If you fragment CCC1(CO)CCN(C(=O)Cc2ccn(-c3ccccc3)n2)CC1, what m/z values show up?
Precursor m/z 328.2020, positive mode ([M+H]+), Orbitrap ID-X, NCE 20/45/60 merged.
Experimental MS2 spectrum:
55.0540 14 (C4H7+)
70.0649 7 (C4H8N+)
84.0805 20 (C5H10N+)
126.1275 57 (C8H16N+)
130.0650 11
144.1381 94 (C8H18NO+)
157.0759 100 (C10H9N2+)
328.2028 93 (C19H26N3O2+)
